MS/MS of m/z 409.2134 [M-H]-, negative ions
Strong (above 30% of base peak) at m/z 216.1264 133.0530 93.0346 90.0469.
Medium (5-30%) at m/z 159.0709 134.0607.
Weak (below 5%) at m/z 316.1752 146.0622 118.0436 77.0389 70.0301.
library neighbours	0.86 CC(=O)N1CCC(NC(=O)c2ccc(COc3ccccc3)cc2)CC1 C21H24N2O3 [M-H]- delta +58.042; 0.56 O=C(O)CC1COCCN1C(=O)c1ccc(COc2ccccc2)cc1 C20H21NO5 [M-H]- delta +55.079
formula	C24H30N2O4
fragments	159.0709 C10H9NO-; 134.0607 C8H8NO-; 133.0530 C8H7NO-; 118.0436 C8H6O-; 93.0346 C6H5O-; 90.0469 C7H6-; 77.0389 C6H5-; 70.0301 C3H4NO-
smiles	CC(C)(C)OC(=O)N1CCC(NC(=O)c2ccc(COc3ccccc3)cc2)CC1
instrument	Bruker timsTOF Pro 2
collision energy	60 eV
ccs	222.3
